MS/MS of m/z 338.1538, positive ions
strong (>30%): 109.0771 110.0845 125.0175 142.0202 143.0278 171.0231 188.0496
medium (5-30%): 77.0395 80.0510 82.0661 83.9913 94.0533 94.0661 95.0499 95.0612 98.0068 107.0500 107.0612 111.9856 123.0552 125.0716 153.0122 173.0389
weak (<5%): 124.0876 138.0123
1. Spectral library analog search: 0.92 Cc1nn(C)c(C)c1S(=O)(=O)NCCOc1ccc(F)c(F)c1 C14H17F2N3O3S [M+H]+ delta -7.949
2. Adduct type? [M+H]+
3. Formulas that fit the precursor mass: C16H23N3O3S (+1.5 ppm), C9H17F6N7 (+4.6 ppm), C12H25ClN5O2P (+9.1 ppm), C13H24ClF4NO2 (+9.9 ppm); 48 CHNOPSFCl formulas within 10 ppm
4. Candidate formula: C16H23N3O3S
5. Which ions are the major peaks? 143.0278 C5H7N2OS+; 142.0202 C5H6N2OS+; 125.0175 C5H5N2S+; 110.0845 C6H10N2+; 109.0771 C6H9N2+
6. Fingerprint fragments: 77.0395 = phenyl
7. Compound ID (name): 1,3,5-trimethyl-N-(2-phenoxybutyl)-1H-pyrazole-4-sulfonamide
8. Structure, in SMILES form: CCC(CNS(=O)(=O)c1c(C)nn(C)c1C)Oc1ccccc1
9. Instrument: Bruker timsTOF Pro 2
10. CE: 60 eV
11. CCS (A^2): 170.9
